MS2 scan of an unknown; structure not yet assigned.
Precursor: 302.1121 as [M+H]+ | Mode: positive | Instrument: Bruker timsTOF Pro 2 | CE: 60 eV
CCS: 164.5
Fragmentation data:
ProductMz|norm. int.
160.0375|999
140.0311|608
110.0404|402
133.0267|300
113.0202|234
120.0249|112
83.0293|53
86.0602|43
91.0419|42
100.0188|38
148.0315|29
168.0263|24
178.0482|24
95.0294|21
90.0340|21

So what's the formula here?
C13H14F3N3O2
Give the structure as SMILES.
CC1(C(N)=O)CN(C(=O)Cc2cccc(C(F)(F)F)n2)C1
